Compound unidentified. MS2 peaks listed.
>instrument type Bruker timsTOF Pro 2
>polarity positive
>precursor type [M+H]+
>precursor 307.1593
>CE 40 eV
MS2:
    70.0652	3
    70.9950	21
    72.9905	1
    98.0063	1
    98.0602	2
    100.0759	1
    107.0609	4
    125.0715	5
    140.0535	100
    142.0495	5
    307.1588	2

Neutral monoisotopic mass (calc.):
306.1514
Loss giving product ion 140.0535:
C8H13N3O
So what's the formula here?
C15H22N4OS
Ring/double-bond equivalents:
7
Enter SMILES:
CC(C)c1nc(CN2CCOC(Cn3cccn3)C2)cs1
